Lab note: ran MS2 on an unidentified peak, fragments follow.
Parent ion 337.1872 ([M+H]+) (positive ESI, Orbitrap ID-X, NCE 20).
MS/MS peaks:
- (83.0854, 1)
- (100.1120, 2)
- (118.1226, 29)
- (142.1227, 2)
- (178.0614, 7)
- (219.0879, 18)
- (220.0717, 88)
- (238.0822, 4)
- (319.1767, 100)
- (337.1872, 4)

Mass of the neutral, [M+H]+ basis: 337.1872 - 1.0073 = 336.1799 Da
16 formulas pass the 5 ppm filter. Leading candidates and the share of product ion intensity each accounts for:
C16H24N4O4 +0.5 ppm, 100%
C14H26F2N4OS +1.1 ppm, 97%
C11H25ClN8O2 +3.0 ppm, 90%
C10H25N8O3P +3.6 ppm, 55%
Formula C16H24N4O4 matches the most product ion signal (+0.5 ppm, 7 rings plus double bonds).
Explained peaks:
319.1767 C16H23N4O3+, loss of water (H2O)
220.0717 C10H10N3O3+, loss of C6H15NO
219.0879 C10H11N4O2+, loss of C6H14O2
178.0614 C8H8N3O2+, loss of C8H17NO2
118.1226 C6H16NO+, loss of C10H9N3O3
Interpreted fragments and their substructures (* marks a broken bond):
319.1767 *CC(NC(=O)CCc1c(C)[nH]c2cc(=O)[nH]n2c1=O)C(C)CC
220.0717 *C(=O)CCc1c(C)[nH]c2cc(=O)[nH]n2c1=O
178.0614 *Cc1c(C)[nH]c2cc(=O)[nH]n2c1=O
118.1226 *NC(CO)C(C)CC
Everything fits CCC(C)C(CO)NC(=O)CCc1c(C)[nH]c2cc(=O)[nH]n2c1=O, a C16H24N4O4 molecule.
